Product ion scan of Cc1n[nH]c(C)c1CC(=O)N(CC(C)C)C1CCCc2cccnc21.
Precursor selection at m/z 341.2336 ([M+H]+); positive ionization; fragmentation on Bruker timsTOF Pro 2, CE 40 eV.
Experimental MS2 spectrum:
+ (below 5%): m/z 130.0659,205.1703
++ (5-30%): m/z 109.0766,117.0578,137.0714,210.1606
+++ (above 30% of base peak): m/z 132.0813
CCS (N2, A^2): 180.9
